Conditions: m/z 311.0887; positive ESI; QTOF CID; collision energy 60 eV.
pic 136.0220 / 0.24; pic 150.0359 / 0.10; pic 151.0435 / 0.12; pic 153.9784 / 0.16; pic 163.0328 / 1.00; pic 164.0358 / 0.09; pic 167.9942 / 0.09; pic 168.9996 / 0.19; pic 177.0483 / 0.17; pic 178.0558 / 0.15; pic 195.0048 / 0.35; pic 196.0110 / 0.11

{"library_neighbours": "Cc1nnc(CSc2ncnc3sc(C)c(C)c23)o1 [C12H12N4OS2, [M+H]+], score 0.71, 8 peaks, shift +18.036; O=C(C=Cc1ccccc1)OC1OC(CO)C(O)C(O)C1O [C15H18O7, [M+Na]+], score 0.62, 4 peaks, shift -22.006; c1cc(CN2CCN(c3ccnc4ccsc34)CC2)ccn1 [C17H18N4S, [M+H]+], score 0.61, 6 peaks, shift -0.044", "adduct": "[M+H]+", "formula": "C14H18N2O2S2", "fragments": "195.0048 C8H7N2S2+; 163.0328 C8H7N2S+", "rdbe": "7", "smiles": "Cc1sc2ncnc(SCC(=O)OC(C)(C)C)c2c1C", "name": "tert-butyl 2-({5,6-dimethylthieno[2,3-d]pyrimidin-4-yl}sulfanyl)acetate"}
